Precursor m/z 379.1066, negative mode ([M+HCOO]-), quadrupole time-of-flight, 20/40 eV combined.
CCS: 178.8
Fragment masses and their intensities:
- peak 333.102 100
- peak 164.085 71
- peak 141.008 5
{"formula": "C15H18N4O3S", "rdbe": "9", "groups": "amide, sulfonamide, benzene ring, pyrrolidine, pyrazole", "smiles": "Cn1cc(C2CN(S(=O)(=O)c3ccccc3)CC2C(N)=O)cn1"}
